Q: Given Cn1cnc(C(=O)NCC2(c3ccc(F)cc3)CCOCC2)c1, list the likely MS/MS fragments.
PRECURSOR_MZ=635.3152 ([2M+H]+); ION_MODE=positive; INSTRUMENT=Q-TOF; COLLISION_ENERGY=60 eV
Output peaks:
peak,Product m/z,INTENSITY,ion
1,109.041,1000,
2,126.068,253,
3,318.161,167,C17H21FN3O2+
4,127.050,136,
5,147.060,106,C10H8F+
6,108.058,95,
7,163.091,43,C11H12F+
CCS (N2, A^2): 251.5
